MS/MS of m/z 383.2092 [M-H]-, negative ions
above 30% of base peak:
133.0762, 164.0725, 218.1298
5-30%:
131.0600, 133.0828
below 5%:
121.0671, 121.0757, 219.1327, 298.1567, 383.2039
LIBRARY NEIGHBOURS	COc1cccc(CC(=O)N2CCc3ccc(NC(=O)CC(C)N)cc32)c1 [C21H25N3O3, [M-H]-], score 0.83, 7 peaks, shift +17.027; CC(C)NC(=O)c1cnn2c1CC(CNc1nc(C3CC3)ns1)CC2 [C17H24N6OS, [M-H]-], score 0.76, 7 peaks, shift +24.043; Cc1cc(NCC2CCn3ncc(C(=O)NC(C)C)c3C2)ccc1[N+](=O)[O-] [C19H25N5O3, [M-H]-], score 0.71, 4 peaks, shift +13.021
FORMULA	C21H28N4O3
PRECURSOR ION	C21H27N4O3-
FRAGMENTS	298.1567 C17H20N3O2-, 218.1298 C12H16N3O-, 164.0725 C9H10NO2-, 133.0762 C8H9N2-, 131.0600 C8H7N2-
SMILES	COCc1ccc(C(=O)NCC2CCn3ncc(C(=O)NC(C)C)c3C2)cc1
INSTRUMENT	Bruker timsTOF Pro 2
COLLISION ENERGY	40 eV
CCS	195.7
